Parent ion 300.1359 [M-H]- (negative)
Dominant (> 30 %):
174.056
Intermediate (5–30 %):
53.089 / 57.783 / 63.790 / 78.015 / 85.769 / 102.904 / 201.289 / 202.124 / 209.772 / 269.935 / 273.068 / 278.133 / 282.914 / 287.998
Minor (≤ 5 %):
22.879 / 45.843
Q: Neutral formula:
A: C16H19N3O3
Q: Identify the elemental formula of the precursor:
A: C16H18N3O3-
Q: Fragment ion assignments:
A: 174.056 C10H8NO2-
Q: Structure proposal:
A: CCc1noc(C)c1NC(=O)NC1c2ccccc2CC1O
Q: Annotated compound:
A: 3-(3-ethyl-5-methyl-1,2-oxazol-4-yl)-1-[(1R,2S)-2-hydroxy-2,3-dihydro-1H-inden-1-yl]urea
Q: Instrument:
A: Bruker timsTOF Pro 2
Q: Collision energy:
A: 20 eV
Q: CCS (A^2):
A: 183.1
